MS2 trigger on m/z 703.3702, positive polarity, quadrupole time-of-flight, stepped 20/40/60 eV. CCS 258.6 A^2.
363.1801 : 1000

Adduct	[2M+Na]+
Neutral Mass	340.1899
Formula	C19H24N4O2
Precursor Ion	C38H48N8NaO4+
Fragments	363.1801 C19H24N4NaO2+
